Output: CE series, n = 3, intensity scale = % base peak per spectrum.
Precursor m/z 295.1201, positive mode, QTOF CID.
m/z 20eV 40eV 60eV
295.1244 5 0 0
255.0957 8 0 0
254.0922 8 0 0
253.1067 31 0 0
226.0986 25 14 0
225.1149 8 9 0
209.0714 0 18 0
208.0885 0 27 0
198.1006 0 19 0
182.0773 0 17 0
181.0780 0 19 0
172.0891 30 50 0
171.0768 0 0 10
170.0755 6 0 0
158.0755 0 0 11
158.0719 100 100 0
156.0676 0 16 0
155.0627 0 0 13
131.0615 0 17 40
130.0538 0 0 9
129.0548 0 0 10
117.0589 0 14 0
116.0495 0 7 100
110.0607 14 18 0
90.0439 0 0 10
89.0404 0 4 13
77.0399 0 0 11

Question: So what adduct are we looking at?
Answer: [M+H]+
Question: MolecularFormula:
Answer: C16H14N4O2
Question: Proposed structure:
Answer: Cc1noc(C)c1Cc1nc(-c2ccc3[nH]ccc3c2)no1
